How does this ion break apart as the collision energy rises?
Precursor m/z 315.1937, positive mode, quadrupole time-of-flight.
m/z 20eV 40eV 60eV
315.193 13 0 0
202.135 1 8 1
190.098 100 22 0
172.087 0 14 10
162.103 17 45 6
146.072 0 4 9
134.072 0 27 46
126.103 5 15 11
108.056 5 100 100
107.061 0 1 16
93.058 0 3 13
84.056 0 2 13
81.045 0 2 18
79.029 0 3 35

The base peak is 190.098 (C10H12N3O+) when the collision energy is low and 108.056 (C5H6N3+) when it is high.
Question: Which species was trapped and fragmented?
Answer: [M+H]+
Question: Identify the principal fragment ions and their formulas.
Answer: 190.098 C10H12N3O+; 172.087 C10H10N3+; 162.103 C9H12N3+; 134.072 C7H8N3+; 126.103 C6H12N3+; 108.056 C5H6N3+; 107.061 C6H7N2+; 93.058 C6H7N+
Question: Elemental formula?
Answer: C16H22N6O
Question: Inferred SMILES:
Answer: n1ccncc1N1CCC(C(=O)Nc2cc(CCC)[nH]n2)CC1
